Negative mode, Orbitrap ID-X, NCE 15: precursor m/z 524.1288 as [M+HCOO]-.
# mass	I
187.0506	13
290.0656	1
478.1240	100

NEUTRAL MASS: 479.1315
CANDIDATE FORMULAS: C25H22FN3O4S (-1.9 ppm), C25H19F2N3O5 (+2.8 ppm), C15H32Cl2N5O4PS (+3.4 ppm); 178 CHNOPSFCl formulas within 5 ppm
FORMULA: C25H22FN3O4S
NEUTRAL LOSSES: CH2O2 (formic acid from the adduct) to 478.1240
GROUPS: amide, lactam, aniline nitrogen, sulfonamide, benzene ring, aryl fluoride
SMILES: CC1Cc2ccccc2N1S(=O)(=O)c1ccc(F)c(C(=O)Nc2ccc3c(c2)CCC(=O)N3)c1
